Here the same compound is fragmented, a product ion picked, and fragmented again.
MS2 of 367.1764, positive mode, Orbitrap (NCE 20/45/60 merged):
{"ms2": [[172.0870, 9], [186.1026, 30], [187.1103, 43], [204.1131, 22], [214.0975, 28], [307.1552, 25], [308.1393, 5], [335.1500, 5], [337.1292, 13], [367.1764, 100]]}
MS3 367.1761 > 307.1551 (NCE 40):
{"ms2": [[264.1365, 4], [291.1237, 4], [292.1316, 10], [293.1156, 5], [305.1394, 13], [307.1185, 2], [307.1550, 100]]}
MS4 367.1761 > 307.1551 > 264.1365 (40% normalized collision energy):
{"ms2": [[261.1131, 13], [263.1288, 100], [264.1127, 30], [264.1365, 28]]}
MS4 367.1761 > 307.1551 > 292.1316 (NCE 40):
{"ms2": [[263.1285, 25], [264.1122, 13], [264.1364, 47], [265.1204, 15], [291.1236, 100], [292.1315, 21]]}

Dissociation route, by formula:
C20H23N4O3+ -(C2H4O2)-> C18H19N4O+ -(C2H3O)-> C16H16N4+
C20H23N4O3+ -(C2H4O2)-> C18H19N4O+ -(CH3)-> C17H16N4O+
- What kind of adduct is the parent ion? [M+H]+
- Give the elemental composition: C20H22N4O3
- Structure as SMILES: COc1ccc(OC)c(NC(=O)c2c3c(nc4c2c(C)nn4C)CCC3)c1
